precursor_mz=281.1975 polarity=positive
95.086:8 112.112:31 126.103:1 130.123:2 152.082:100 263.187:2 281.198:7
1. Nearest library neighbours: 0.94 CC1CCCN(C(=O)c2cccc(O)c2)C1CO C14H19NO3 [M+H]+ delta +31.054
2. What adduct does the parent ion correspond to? [M+H]+
3. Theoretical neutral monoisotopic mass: 280.1899
4. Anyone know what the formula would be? C14H24N4O2
5. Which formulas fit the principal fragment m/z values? 152.082 C7H10N3O+; 112.112 C7H14N+; 95.086 C7H11+
6. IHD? 5
7. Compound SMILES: CCc1nn(C)cc1NC(=O)NCC1(O)CCCCC1
8. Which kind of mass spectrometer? Orbitrap ID-X
9. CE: NCE 30
